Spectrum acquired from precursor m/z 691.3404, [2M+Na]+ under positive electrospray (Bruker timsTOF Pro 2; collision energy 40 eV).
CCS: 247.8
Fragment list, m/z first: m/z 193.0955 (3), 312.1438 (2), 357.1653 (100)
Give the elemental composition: C15H22N6O3
Groups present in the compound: amide
Molecular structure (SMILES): Cc1cc(Cn2nnc(C(=O)NC(C)(C(N)=O)C(C)C)c2C)on1
